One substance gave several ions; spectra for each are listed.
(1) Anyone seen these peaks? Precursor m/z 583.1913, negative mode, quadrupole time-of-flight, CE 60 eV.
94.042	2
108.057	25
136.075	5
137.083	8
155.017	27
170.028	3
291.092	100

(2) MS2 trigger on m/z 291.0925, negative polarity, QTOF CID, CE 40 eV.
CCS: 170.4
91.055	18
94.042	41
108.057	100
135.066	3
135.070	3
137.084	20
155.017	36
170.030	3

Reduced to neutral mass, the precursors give 292.0993 from 583.1913 as [2M-H]-; 292.0998 from 291.0925 as [M-H]-.
{"formula": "C13H16N4O2S", "fragments": "from the [M-H]- precursor, 155.017 C7H7O2S-; 137.084 C6H9N4-; 108.057 C5H6N3-; 94.042 C4H4N3-; 91.055 C7H7-", "smiles": "Cc1ccc(S(=O)(=O)N2CCC(c3nnc[nH]3)C2)cc1", "name": "3-[1-(4-methylbenzenesulfonyl)pyrrolidin-3-yl]-4H-1,2,4-triazole"}
